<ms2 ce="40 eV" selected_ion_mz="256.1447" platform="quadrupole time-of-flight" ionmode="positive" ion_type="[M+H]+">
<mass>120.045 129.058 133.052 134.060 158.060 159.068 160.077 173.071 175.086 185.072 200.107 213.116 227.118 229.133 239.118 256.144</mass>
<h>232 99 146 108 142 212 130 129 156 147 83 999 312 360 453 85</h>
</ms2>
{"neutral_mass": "255.1372", "formula": "C15H17N3O", "name": "2-ethyl-4-[(pyrimidin-5-yl)methyl]-3,4-dihydro-2H-1,4-benzoxazine", "smiles": "CCC1CN(Cc2cncnc2)c2ccccc2O1"}
